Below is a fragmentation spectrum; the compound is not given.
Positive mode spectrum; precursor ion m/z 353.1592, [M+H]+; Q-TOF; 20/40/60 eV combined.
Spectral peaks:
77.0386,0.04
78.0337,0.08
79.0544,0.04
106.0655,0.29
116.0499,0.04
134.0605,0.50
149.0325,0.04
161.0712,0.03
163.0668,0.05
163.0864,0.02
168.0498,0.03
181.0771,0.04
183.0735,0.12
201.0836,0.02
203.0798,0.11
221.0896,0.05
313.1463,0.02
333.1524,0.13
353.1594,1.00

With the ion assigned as [M+H]+, the free molecule has mass 353.1592 - 1.0073 = 352.1519.
Elemental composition C17H19F3N4O (+2.4 ppm, RDBE 9), picked from 59 formulas within 10 ppm.
Breaking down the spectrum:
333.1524 C17H19F2N4O+, loss of hydrogen fluoride (FH)
203.0798 C9H10F3N2+, loss of C8H10N2O
163.0668 C9H8FN2+, loss of C8H12F2N2O
149.0325 C5H4F3N2+, loss of C12H16N2O
134.0605 C8H8NO+, loss of C9H12F3N3
116.0499 C8H6N+, loss of C9H14F3N3O
106.0655 C7H8N+, loss of C10H12F3N3O
78.0337 C5H4N+, loss of C12H16F3N3O
77.0386 C6H5+, loss of C11H15F3N4O
Rough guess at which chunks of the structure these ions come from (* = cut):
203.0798 *CC1CCc2nc(C(F)(F)F)cn2C1
134.0605 *C(=O)c1ccncc1CC
106.0655 *c1ccncc1CC
78.0337 *c1ccncc1*
Formula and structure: C17H19F3N4O; CCc1cnccc1C(=O)NCC1CCc2nc(C(F)(F)F)cn2C1
